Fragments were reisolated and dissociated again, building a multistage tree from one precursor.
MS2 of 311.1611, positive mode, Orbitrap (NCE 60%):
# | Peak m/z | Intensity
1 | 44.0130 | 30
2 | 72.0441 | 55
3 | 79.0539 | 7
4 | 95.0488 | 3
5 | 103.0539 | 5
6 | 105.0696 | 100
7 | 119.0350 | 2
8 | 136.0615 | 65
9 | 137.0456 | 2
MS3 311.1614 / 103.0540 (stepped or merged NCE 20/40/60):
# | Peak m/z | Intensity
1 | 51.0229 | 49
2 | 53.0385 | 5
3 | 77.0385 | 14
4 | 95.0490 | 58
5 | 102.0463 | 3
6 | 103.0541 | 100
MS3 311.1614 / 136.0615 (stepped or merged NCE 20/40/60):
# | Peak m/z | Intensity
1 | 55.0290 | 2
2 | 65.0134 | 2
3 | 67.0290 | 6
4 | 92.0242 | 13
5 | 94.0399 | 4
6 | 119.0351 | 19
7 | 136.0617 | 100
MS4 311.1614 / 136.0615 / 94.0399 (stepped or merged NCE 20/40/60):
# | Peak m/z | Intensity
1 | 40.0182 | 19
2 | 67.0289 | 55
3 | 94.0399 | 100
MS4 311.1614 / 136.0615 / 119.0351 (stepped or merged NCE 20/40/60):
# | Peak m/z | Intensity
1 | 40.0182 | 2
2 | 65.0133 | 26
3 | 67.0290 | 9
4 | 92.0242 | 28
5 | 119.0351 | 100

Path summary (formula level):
C16H19N6O+, minus C8H12N6O gives C8H7+
C16H19N6O+, minus C11H13NO gives C5H6N5+, minus CH2N2 gives C4H4N3+
C16H19N6O+, minus C11H13NO gives C5H6N5+, minus H3N gives C5H3N4+
Precursor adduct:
[M+H]+
What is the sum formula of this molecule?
C16H18N6O
Inferred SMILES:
CC(NC(=O)CCn1cnc2c(N)ncnc21)c1ccccc1
